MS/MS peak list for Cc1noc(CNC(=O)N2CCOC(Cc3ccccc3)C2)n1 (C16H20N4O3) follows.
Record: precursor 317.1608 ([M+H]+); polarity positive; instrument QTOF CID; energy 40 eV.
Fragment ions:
70.0285	5	C3H4NO+
72.0445	3	C3H6NO+
74.0598	3	C3H8NO+
83.0242	4	C3H3N2O+
88.0396	2	C3H6NO2+
91.0542	59	C7H7+
103.0548	3	C8H7+
115.0545	24	C9H7+
117.0702	100	C9H9+
131.0498	11	C9H7O+
140.0454	3	C5H6N3O2+
143.0494	5	C10H7O+
178.1227	5	C11H16NO+
186.0916	8	C12H12NO+
204.1032	4	C12H14NO2+
Collision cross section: 171.0
